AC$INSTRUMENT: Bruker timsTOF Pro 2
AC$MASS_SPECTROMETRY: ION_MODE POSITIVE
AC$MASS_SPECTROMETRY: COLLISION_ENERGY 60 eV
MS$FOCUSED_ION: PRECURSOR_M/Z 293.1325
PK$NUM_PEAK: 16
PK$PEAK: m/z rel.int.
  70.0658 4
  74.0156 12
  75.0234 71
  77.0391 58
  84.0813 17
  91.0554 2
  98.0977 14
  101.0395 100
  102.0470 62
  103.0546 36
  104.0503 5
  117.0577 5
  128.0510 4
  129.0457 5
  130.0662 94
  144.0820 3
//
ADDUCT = [M+H]+
FORMULA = C15H20N2O2S
SMILES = C#Cc1cccc(N(C)S(=O)(=O)N2CCCC(C)C2)c1
